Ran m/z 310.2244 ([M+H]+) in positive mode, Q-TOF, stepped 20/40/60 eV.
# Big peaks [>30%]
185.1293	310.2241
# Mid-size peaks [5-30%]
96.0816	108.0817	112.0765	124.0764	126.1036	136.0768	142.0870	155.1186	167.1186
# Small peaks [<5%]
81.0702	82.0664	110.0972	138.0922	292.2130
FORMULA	C15H27N5O2
RDBE	5
GROUPS	amide, alcohol, tertiary amine, piperidine
SMILES	CCCn1c(C)nnc1CN1CCCC(O)(CC(=O)NC)C1
